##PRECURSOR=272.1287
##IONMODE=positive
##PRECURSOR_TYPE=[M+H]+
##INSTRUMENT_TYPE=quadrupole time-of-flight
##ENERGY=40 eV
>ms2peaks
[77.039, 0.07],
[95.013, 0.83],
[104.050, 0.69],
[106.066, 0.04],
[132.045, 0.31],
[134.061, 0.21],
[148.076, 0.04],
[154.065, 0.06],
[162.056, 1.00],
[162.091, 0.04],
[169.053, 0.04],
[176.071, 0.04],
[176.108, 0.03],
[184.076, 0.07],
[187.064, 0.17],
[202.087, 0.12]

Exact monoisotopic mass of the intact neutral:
271.1208
Which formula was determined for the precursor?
C16H18NO3+
MS2 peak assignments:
162.056 C9H8NO2+, 134.061 C8H8NO+, 132.045 C8H6NO+, 104.050 C7H6N+, 95.013 C5H3O2+
Give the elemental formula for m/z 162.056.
C9H8NO2+
Single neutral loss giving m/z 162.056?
C7H10O
Key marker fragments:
77.039 = phenyl
Which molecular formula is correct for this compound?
C16H17NO3
Anyone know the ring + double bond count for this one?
9
What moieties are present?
amide, methoxy, benzene ring, furan
Proposed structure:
COc1cccc2c1CCCCN2C(=O)c1ccco1
